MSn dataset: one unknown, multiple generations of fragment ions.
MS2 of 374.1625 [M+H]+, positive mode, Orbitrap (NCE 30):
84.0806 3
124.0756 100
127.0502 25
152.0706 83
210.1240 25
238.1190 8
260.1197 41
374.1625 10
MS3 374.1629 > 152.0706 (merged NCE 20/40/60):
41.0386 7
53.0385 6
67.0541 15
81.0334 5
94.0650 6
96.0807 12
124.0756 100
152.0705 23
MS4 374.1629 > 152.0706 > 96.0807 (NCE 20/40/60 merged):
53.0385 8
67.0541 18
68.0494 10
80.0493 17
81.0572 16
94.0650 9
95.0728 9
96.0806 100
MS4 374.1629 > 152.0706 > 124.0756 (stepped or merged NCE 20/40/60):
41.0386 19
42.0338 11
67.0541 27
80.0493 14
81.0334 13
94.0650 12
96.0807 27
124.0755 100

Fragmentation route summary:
C18H21FN5O3+ -(C10H11FN4O)-> C8H10NO2+ -(C2O2)-> C6H10N+
C18H21FN5O3+ -(C10H11FN4O)-> C8H10NO2+ -(CO)-> C7H10NO+
{"formula": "C18H20FN5O3", "smiles": "C1(c2nc(-c3ccc(F)cc3)no2)CCCN(CC(=O)N2CCNC2=O)C1"}
